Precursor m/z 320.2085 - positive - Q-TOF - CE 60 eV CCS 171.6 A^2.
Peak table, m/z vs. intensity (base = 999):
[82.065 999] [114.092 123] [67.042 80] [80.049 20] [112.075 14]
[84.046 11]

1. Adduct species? [M+H]+
2. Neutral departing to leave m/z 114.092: C10H14N4O
3. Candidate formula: C16H25N5O2
4. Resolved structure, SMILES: COC1CC(C(=O)N2CCC(Nc3cccnn3)CC2)N(C)C1
